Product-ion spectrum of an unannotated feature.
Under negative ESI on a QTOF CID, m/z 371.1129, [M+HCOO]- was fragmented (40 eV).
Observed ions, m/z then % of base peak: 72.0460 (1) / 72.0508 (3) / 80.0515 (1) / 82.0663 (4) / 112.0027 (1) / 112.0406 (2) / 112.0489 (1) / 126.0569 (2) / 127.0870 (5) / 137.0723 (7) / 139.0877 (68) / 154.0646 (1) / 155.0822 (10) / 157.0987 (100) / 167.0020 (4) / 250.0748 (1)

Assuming [M+HCOO]-, what neutral mass results? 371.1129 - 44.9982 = 326.1147 Da.
Of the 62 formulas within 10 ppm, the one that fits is C14H19ClN4O3 (+0.4 ppm, RDBE 7).
Main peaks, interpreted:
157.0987 C7H13N2O2-, loss of C8H7ClN2O3
155.0822 C7H11N2O2-, loss of C8H9ClN2O3
139.0877 C7H11N2O-, loss of C8H9ClN2O4
137.0723 C7H9N2O-, loss of C8H11ClN2O4
127.0870 C6H11N2O-, loss of C9H9ClN2O4
Proposed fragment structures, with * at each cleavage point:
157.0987 *N1CC(O)C(CC(=O)NC)C1
155.0822 *N1CC(O)C(CC(=O)NC)C1
139.0877 *C1CN(*)CC1CC(=O)NC
The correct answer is rac-(3R,4S)-N-[(3-chloropyridin-4-yl)methyl]-3-hydroxy-4-[(methylcarbamoyl)methyl]pyrrolidine-1-carboxamide, C14H19ClN4O3, SMILES CNC(=O)CC1CN(C(=O)NCc2ccncc2Cl)CC1O.
